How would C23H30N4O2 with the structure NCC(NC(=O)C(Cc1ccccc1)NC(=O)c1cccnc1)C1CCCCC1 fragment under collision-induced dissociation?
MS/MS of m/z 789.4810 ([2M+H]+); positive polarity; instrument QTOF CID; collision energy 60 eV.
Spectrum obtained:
- 395.2435 | 100 "C23H31N4O2+"
- 253.0965 | 40 "C15H13N2O2+"
- 270.1247 | 29 "C15H16N3O2+"
- 97.0875 | 4 "C6H11N+"
- 147.1515 | 4
